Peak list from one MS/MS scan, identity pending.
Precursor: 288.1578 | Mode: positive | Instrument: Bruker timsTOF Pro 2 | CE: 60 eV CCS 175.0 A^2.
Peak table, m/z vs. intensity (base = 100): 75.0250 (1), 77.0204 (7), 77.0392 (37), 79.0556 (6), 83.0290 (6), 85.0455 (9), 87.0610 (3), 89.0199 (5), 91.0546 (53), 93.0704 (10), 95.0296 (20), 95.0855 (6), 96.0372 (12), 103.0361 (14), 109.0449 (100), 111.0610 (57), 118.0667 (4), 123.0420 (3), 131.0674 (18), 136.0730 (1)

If [M+H-NH3]+ is correct, the neutral compound is 288.1578 + 16.0193 = 304.1771 Da.
Taking C15H23F3N2O from the 15 candidates at 10 ppm (+2.7 ppm error, RDBE 4).
Main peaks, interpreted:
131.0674 C7H9F2+, loss of C8H12FNO
111.0610 C7H8F+, loss of C8H13F2NO
109.0449 C7H6F+, loss of C8H15F2NO
95.0296 C6H4F+, loss of C9H17F2NO
91.0546 C7H7+, loss of C8H14F3NO
Substructure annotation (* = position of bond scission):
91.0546 *C1CC2CC(*)C2C1
Structure: NC1CC2CC(C(=O)NCC3(C(F)(F)F)CCCC3)CC12 (C15H23F3N2O).
